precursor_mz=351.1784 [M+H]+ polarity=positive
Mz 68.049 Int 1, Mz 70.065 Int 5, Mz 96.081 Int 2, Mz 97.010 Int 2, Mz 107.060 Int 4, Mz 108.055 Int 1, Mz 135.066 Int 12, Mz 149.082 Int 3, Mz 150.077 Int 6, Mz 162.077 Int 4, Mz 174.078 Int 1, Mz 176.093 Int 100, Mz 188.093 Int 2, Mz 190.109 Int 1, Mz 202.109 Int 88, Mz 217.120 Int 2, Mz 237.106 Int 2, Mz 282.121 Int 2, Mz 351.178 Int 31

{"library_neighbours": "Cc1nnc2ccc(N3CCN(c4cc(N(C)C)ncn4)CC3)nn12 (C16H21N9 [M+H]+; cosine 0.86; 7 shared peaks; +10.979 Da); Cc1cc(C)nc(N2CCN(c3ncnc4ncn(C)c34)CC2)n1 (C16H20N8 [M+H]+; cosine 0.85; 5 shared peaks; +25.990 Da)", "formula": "C16H18N10", "fragments": "202.109 C10H12N5+; 176.093 C8H10N5+; 150.077 C6H8N5+; 135.066 C6H7N4+; 70.065 C4H8N+", "groups": "piperazine, imidazole, pyrimidine", "smiles": "Cc1nnc2ccc(N3CCN(c4ncnc5c4ncn5C)CC3)nn12", "instrument": "Orbitrap ID-X", "collision_energy": "NCE 45%"}
